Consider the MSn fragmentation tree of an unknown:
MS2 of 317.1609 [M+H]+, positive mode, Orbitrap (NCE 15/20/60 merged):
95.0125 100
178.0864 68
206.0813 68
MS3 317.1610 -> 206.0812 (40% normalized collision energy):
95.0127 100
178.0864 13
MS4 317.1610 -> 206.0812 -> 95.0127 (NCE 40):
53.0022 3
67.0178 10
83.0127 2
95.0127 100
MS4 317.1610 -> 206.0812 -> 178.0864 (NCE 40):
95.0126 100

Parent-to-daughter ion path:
C16H21N4O3+ -(C5H9N3)-> C11H12NO3+ -(C6H9NO)-> C5H3O2+
C16H21N4O3+ -(C5H9N3)-> C11H12NO3+ -(CO)-> C10H12NO2+
1. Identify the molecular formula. C16H20N4O3
2. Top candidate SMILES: c1cnn(C)c1CNC(=O)C1CCCCN1C(=O)c1ccco1
